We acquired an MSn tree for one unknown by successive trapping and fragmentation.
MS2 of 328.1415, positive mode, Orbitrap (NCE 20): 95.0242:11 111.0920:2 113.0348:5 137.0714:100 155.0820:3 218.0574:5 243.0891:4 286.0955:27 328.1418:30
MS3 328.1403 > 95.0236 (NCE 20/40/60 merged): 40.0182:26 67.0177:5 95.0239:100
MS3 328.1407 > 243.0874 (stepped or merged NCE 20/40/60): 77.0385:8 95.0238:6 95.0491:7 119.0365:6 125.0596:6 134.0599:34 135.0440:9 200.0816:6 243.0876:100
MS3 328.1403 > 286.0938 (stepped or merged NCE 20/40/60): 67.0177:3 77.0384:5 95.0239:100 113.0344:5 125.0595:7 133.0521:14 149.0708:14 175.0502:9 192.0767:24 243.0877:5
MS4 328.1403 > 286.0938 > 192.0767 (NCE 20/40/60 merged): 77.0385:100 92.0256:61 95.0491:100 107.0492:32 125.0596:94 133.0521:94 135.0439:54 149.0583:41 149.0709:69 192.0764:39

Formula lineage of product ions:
C16H18N5O3+ -(C12H15N3O2)-> C4H3N2O+
C16H18N5O3+ -(C3H6)-> C13H12N5O3+ -(C4H2N2O)-> C9H10N3O2+
- Which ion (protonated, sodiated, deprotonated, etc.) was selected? [M+H]+
- Elemental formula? C16H17N5O3
- Deduced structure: c1(-c2nnc(NC(=O)c3ccnn3C(C)C)o2)cccc(OC)c1
